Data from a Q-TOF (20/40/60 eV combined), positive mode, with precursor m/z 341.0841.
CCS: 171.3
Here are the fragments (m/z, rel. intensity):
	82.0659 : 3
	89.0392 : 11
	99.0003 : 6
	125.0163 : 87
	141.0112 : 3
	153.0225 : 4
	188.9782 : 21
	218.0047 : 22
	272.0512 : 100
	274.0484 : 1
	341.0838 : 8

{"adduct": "[M+H]+", "formula": "C14H17ClN4O2S", "smiles": "Cc1cccc(Cl)c1S(=O)(=O)N1CCCC(n2ccnn2)C1"}
